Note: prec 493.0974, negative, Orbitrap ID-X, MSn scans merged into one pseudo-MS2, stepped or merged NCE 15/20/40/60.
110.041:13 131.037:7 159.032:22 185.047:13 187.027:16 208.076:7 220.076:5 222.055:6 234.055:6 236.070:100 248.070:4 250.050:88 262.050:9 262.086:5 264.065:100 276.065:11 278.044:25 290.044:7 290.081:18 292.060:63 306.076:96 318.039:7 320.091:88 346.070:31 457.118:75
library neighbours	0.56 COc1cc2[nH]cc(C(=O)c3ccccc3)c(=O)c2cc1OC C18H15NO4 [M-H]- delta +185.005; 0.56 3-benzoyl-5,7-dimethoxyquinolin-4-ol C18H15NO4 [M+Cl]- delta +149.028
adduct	[M+Cl]-
candidate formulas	C17H30O10S2 (-0.1 ppm), C20H27ClN2O6S (+0.4 ppm), C26H19FN2O5 (+0.4 ppm), C16H24Cl2N10S (-0.7 ppm), C21H22F4N2O3S (-1.6 ppm); 169 CHNOPSFCl formulas within 5 ppm
formula	C26H19FN2O5
precursor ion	C26H19ClFN2O5-
fragments	457.118 C26H18FN2O5-; 320.091 C19H14NO4-; 306.076 C18H12NO4-; 290.044 C17H8NO4-; 110.041 C6H5FN-
smiles	O=C(Cn1cc(C(=O)c2ccccc2)c(=O)c2cc3c(cc21)OCCO3)Nc1ccc(F)cc1
